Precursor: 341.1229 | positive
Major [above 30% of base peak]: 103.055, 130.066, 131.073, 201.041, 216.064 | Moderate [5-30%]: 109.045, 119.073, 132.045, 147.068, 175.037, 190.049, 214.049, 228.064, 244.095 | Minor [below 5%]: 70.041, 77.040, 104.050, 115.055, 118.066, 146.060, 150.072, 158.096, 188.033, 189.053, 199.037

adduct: [M+H]+
candidate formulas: C10H18F6N4S (0.0 ppm), C15H15F3N4O2 (+2.7 ppm), C10H13F5N8 (-8.0 ppm); 77 CHNOPSFCl formulas within 10 ppm
formula: C15H15F3N4O2
rdbe: 9
smiles: CC(C(=O)N1CCCc2cc(OC(F)(F)F)ccc21)n1cncn1
instrument: Bruker timsTOF Pro 2
collision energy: 60 eV
ccs: 178.9
